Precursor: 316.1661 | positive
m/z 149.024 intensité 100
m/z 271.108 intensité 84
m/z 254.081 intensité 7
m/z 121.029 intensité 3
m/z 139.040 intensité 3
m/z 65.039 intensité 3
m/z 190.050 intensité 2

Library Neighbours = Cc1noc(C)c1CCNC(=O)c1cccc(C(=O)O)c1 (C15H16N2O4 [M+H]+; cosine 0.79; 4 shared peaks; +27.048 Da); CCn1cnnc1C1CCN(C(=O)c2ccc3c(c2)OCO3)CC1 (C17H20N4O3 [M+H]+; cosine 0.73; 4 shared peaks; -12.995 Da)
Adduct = [M+H]+
Neutral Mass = 315.1583
Formula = C17H21N3O3
Fragments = 271.108 C15H15N2O3+; 254.081 C15H12NO3+; 149.024 C8H5O3+; 121.029 C7H5O2+
Smiles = CN(C)C(CNC(=O)c1ccc2c(c1)OCO2)c1cccn1C
Instrument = Orbitrap ID-X
Collision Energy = stepped or merged NCE 15/20/60
